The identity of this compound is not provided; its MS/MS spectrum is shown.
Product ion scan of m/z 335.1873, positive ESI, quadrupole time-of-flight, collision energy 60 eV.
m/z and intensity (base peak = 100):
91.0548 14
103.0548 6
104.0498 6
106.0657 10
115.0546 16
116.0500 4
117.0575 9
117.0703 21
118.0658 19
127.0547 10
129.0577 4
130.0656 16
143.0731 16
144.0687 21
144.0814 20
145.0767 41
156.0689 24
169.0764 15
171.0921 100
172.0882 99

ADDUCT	[M+H]+
FORMULA	C20H22N4O
SMILES	CC(=O)Nc1cccc(CNC(C)c2ccc(-n3ccnc3)cc2)c1
